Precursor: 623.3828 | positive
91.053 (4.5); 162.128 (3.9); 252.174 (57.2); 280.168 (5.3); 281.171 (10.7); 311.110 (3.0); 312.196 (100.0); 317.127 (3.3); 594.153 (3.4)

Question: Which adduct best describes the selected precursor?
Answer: [2M+H]+
Question: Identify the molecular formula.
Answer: C20H25NO2
Question: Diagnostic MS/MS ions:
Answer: 91.053 = benzyl/tropylium
Question: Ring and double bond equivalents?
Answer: 9
Question: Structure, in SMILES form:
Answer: COC(C(=O)NCC(c1ccccc1)C(C)C)c1ccccc1
Question: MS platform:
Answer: Bruker timsTOF Pro 2
Question: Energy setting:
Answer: stepped 20/40/60 eV
Question: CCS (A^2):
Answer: 244.8
